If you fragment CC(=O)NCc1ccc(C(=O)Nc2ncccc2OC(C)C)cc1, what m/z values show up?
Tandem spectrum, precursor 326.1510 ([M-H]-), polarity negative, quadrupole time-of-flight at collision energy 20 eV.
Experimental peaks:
tall (30-100%) | 283.0963 [C15H13N3O3-]	284.1038 [C15H14N3O3-]	326.1509 [C18H20N3O3-]
medium (5-30%) | 135.0201 [C6H3N2O2-]	266.0933 [C15H12N3O2-]
CCS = 189.1
